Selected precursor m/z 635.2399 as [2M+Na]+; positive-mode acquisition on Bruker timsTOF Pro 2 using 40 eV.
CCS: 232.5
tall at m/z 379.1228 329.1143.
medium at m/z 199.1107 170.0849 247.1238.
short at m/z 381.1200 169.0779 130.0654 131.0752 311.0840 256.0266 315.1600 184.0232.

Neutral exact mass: 306.1249
Neutral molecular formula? C12H22N2O5S
State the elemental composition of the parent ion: C24H44N4NaO10S2+
Major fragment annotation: 329.1143 C12H22N2NaO5S+
Note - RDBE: 3
SMILES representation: N(CC)(CC)S(=O)(=O)CC(=O)N1CCC(C)(C(=O)O)C1
